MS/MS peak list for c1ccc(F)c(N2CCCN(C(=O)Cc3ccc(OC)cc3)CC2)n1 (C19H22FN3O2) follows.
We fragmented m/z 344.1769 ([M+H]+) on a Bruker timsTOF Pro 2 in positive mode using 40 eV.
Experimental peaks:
77.0391:2 = C6H5+; 91.0547:2 = C7H7+; 121.0651:100 = C8H9O+; 125.0512:25 = C6H6FN2+; 139.0669:48 = C7H8FN2+; 150.0919:2 = C9H12NO+; 153.0825:67 = C8H10FN2+; 168.0933:2 = C8H11FN3+; 196.1248:27 = C10H15FN3+; 206.1177:4 = C12H16NO2+
CCS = 169.3
